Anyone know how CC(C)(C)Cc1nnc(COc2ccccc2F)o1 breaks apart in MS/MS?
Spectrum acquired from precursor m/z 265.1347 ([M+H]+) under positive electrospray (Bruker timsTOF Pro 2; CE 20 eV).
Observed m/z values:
{"peaks": {"154.1108": [100, "C8H14N2O+"],"265.1352": [95, "C14H18FN2O2+"],"97.0404": 28,"153.1032": 10,"209.0724": [4, "C10H10FN2O2+"]}}
Collision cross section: 159.8
